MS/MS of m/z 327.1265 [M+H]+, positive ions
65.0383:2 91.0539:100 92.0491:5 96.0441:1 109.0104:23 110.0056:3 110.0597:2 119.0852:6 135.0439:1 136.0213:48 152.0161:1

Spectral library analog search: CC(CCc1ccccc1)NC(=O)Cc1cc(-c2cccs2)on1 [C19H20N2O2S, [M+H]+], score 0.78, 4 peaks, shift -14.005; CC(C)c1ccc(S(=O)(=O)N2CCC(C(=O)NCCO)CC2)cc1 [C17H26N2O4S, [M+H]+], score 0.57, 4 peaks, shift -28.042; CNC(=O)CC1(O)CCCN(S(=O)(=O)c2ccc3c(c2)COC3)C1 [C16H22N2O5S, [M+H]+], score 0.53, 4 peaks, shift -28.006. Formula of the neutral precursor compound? C17H18N4OS. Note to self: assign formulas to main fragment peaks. 119.0852 C9H11+, 91.0539 C7H7+. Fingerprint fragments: 91.0539 = benzyl/tropylium. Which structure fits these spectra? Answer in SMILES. C(NC(=O)C(CC)c1ccccc1)c1cn(-c2cccs2)nn1. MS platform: Orbitrap ID-X. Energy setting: NCE 60.
